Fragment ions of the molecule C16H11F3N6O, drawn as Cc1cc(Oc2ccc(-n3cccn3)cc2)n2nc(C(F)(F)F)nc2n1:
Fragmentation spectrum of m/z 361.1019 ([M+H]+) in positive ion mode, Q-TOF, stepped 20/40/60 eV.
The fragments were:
361.1040:100 321.0901:2 319.0923:9 314.0857:3 295.0917:3 278.0656:3 238.0597:2 219.0497:5 210.0772:3 209.0706:2 183.0663:2 177.0389:8 143.0607:7 142.0533:8 117.0486:6 116.0502:16 115.0498:3 90.0376:2 89.0394:9
